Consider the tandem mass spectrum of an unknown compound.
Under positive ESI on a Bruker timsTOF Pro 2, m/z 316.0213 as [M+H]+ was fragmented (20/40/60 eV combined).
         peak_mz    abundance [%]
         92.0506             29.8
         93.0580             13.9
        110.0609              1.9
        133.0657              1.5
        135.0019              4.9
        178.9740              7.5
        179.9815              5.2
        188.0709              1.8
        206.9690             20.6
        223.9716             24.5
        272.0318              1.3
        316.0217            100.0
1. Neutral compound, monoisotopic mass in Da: 315.0136
2. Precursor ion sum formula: C14H10N3O2S2+
3. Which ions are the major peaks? 223.9716 C8H4N2O2S2+; 206.9690 C8H3N2OS2+; 179.9815 C7H4N2S2+; 178.9740 C7H3N2S2+; 93.0580 C6H7N+; 92.0506 C6H6N+
4. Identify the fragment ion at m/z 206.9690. C8H3N2OS2+
5. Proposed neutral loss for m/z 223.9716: C6H6N
6. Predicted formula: C14H9N3O2S2
7. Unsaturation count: 12
8. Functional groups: ester, pyridine, thiophene, imidazole, thiazole
9. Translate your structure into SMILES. O=C(OCc1cccnc1)c1cc2c(nc3sccn32)s1
